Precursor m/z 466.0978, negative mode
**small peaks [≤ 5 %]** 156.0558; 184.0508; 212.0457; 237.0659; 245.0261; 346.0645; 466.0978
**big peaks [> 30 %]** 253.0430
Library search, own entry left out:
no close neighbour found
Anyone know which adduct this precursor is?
[M-H]-
Molecule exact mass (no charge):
467.1052
Give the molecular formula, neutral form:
C25H17N5O3S
Going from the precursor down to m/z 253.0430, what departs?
C11H7N3O2
Detected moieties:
amide, benzene ring, pyridine, furan, pyrimidine
Q: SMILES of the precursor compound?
O=C(NN=Cc1ccc(Sc2nc3ccccc3c(=O)n2-c2ccccc2)o1)c1ccncc1
Which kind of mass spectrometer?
Orbitrap ID-X
Collision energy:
NCE 20%
